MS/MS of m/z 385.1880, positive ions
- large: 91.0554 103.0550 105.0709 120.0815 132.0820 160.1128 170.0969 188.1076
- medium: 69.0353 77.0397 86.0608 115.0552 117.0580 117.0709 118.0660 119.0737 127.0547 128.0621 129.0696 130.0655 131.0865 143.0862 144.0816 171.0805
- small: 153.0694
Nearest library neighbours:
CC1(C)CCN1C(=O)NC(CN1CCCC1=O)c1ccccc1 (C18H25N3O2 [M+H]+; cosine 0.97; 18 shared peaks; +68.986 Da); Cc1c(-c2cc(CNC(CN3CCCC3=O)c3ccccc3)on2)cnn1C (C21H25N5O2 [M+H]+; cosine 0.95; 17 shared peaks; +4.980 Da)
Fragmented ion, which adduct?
[M+H]+
Exact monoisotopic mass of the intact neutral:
384.1798
Formulas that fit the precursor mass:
C18H29N2O5P (-1.8 ppm), C19H29ClN2O4 (-2.2 ppm), C20H24N4O4 (+2.5 ppm); 82 CHNOPSFCl formulas within 10 ppm
So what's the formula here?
C20H24N4O4
Report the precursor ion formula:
C20H25N4O4+
Key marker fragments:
91.0554 = benzyl/tropylium
Key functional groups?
amide; lactam; methoxy; benzene ring
Candidate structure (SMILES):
COCCn1nc(C(=O)NC(CN2CCCC2=O)c2ccccc2)ccc1=O
Instrument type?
Bruker timsTOF Pro 2
CE:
60 eV
Collision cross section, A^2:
192.0
